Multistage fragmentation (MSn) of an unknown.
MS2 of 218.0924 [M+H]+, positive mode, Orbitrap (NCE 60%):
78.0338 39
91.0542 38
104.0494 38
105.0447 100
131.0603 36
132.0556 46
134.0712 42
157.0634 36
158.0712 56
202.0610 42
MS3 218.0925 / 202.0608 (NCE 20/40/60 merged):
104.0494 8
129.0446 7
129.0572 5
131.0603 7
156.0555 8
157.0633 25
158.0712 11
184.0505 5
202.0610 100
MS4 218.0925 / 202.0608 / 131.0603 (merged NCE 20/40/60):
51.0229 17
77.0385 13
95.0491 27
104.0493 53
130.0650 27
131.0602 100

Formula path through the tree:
C11H12N3O2+, minus CH4 gives C10H8N3O2+
- Formula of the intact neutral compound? C11H11N3O2
- SMILES: Cn1ncc2c(C(=O)O)cc(C3CC3)nc21
- Which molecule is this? 6-cyclopropyl-1-methyl-1H-pyrazolo[3,4-b]pyridine-4-carboxylic acid
